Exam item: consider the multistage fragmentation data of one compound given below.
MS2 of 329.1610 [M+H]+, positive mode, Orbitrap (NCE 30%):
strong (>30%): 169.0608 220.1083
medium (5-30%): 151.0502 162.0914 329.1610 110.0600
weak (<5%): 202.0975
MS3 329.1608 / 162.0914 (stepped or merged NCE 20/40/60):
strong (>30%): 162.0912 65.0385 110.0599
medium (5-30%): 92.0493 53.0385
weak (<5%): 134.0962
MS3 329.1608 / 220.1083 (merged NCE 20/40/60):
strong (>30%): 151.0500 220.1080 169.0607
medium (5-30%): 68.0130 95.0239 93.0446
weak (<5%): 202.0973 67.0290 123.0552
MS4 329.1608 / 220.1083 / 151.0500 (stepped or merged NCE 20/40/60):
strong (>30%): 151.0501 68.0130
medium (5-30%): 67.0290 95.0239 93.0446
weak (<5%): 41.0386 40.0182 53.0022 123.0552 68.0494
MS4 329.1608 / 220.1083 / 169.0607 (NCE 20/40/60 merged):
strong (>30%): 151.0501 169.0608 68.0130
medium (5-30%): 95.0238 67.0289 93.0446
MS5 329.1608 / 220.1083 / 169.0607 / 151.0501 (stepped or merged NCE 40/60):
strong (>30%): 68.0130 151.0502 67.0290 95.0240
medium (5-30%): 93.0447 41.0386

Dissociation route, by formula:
C17H21N4O3+, minus C7H9N3O2 gives C10H12NO+
C17H21N4O3+, minus C6H7NO gives C11H14N3O2+, minus C4H7N gives C7H7N2O2+
1. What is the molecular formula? C17H20N4O3
2. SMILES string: Cc1cccc(OC2CCN(C(=O)c3cc4n(n3)CCCO4)C2)n1
